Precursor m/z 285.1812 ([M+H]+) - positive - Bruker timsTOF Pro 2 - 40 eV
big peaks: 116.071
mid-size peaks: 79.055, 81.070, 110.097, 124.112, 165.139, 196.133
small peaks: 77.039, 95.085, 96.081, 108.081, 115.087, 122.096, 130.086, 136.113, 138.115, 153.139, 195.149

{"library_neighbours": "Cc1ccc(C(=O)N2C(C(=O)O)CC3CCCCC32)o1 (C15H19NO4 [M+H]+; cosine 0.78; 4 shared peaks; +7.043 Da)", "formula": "C14H24N2O4", "precursor_ion": "C14H25N2O4+", "rdbe": "4", "smiles": "COCC(=O)N1CCN(C(=O)COC)C2CCCCC21", "name": "1-[(4aR,8aR)-4-(2-methoxyacetyl)-decahydroquinoxalin-1-yl]-2-methoxyethan-1-one"}
